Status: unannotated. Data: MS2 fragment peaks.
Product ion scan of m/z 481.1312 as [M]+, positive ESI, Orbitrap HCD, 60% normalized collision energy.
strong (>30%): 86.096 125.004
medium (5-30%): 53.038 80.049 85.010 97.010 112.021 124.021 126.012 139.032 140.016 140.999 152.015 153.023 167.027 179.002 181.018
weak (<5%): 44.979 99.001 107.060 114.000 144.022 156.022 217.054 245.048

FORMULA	C19H25N6O5S2+
SMILES	CON=C(C(=O)NC1C(=O)N2C(C(=O)O)=C(C[N+]3(C)CCCC3)CSC12)c1csc(N)n1
NAME	cefepime
